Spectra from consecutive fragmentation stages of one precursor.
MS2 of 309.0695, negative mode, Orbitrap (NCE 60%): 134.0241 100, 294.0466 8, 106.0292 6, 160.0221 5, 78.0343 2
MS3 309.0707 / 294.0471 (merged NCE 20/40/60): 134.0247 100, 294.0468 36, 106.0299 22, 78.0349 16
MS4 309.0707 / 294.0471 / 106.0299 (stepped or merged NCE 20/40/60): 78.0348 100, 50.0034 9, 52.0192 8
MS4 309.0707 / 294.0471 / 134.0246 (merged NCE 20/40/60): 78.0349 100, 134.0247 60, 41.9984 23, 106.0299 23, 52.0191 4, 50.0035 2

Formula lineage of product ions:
C17H13N2O2S-, minus CH3 gives C16H10N2O2S-, minus C10H6NOS gives C6H4NO-
C17H13N2O2S-, minus CH3 gives C16H10N2O2S-, minus C9H6NS gives C7H4NO2-
What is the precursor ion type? [M-H]-
What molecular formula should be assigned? C17H14N2O2S
Name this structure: N-(4-METHOXYPHENYL)-6-(THIOPHEN-3-YL)PYRIDINE-3-CARBOXAMIDE
Deduced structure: COc1ccc(NC(=O)c2ccc(-c3ccsc3)nc2)cc1
